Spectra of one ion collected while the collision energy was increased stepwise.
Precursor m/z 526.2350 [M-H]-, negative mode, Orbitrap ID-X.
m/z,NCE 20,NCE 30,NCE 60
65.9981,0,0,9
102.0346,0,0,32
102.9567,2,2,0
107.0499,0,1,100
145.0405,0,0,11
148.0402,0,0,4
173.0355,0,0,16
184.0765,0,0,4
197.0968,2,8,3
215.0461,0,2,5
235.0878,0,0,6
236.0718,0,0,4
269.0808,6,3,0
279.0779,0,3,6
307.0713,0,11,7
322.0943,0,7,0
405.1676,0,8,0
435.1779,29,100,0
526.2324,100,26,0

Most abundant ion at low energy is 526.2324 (C31H32N3O5-); at high energy it is 107.0499 (C7H7O-).
Q: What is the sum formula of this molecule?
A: C31H33N3O5
Q: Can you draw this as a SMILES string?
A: Cc1cc(C(O)=C2C(=O)C(=O)N(CCCN3CCOCC3)C2c2ccncc2)ccc1OCc1ccccc1
